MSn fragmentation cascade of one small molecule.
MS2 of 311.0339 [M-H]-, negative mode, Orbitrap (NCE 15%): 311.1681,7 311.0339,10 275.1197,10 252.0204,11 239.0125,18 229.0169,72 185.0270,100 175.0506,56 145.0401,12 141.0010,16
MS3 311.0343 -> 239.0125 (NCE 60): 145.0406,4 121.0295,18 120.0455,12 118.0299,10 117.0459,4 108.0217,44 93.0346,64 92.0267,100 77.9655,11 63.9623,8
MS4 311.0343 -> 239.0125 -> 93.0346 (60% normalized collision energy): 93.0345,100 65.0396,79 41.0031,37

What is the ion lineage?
C12H11N2O6S- -(C3H4O2)-> C9H7N2O4S- -(C3H2N2O3S)-> C6H5O-
{"formula": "C12H12N2O6S", "smiles": "CCOc1ccc(S(=O)(=O)Nc2cnoc2)cc1C(=O)O", "name": "2-ethoxy-5-[(1,2-oxazol-4-yl)sulfamoyl]benzoic acid"}
